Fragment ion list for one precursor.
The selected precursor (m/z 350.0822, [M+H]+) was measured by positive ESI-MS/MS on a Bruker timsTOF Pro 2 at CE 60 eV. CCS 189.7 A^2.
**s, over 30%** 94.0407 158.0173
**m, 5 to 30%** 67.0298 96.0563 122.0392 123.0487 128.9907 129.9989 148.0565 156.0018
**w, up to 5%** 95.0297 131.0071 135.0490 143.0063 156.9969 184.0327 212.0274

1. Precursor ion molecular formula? C15H14ClFN5O2+
2. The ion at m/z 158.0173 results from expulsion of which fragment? C8H8N4O2
3. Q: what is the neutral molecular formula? C15H13ClFN5O2
4. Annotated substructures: amide, lactam, aniline nitrogen, benzene ring, aryl fluoride, aryl chloride
5. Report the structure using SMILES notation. Nc1nccnc1C(=O)NC1CCN(c2ccc(Cl)c(F)c2)C1=O
